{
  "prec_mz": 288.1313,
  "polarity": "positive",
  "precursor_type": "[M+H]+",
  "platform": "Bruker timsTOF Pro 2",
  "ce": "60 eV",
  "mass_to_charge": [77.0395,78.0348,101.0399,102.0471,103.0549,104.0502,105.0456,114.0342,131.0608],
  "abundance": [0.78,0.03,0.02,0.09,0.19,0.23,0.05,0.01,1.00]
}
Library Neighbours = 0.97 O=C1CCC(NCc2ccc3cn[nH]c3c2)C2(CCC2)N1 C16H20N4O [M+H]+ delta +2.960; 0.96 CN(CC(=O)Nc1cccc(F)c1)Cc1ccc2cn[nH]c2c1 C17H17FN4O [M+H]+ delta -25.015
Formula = C16H15F2N3
Precursor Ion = C16H16F2N3+
Smiles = Fc1ccc(F)c(CCNCc2ccc3cn[nH]c3c2)c1
